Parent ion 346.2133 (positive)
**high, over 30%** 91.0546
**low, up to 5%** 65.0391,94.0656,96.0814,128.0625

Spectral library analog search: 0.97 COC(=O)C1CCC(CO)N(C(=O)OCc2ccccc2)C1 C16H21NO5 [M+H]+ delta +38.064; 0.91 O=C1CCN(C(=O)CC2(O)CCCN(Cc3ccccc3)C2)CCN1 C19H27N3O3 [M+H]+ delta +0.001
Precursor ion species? [M+H]+
What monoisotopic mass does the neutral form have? 345.2052
Which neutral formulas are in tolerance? C19H27N3O3 (+2.3 ppm), C17H32NO4P (-2.5 ppm), C16H31N3O3S (-7.5 ppm); 26 CHNOPSFCl formulas within 10 ppm
What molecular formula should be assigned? C19H27N3O3
MS2 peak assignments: 96.0814 C6H10N+, 94.0656 C6H8N+, 91.0546 C7H7+
Diagnostic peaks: 91.0546 = benzyl/tropylium
What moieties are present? amide; tertiary amine; benzene ring; piperidine
Report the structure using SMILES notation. O=C(COCc1ccccc1)NC1CCN(CC(=O)NC2CC2)CC1
Instrument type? Bruker timsTOF Pro 2
Which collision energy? 60 eV
CCS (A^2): 190.1
